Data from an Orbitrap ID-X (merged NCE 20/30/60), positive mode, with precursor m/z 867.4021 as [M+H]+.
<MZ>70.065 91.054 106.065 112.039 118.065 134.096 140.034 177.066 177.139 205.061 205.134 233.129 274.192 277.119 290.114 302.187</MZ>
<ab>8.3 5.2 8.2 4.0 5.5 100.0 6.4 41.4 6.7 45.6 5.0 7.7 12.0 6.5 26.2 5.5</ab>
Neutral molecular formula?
C45H54N8O10
Identify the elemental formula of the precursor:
C45H55N8O10+
Top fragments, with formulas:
134.096 C9H12N+, 118.065 C8H8N+, 91.054 C7H7+, 70.065 C4H8N+
Notable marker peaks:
91.054 = benzyl/tropylium, 70.065 = pyrrolinium (proline/pyrrolidine immonium)
How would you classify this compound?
Peptidomimetics / Depsipeptides
What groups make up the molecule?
lactone; amide; lactam; ketone; aniline nitrogen; benzene ring; pyridine
Please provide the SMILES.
c1(C2NC(=O)C3CC(=O)CCN3C(=O)C(Cc3ccc(N(C)C)cc3)N(C)C(=O)C3CCCN3C(=O)C(CC)NC(=O)C(NC(=O)c3ncccc3O)C(C)OC2=O)ccccc1
Common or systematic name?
Pristinamycin IA
In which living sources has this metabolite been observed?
Streptomyces pristinaespiralis, Streptomyces virginiae
